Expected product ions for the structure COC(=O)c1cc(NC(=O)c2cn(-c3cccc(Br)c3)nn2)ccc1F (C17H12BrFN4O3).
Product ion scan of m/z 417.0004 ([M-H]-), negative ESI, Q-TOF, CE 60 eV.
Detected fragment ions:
Strong (> 30 %) | 78.9203 [Br-]
Medium (5–30 %) | 87.0113, 89.0259, 132.0294, 133.0322, 192.0443
Weak (≤ 5 %) | 109.0349, 133.0403, 134.0358, 148.0197, 193.9593
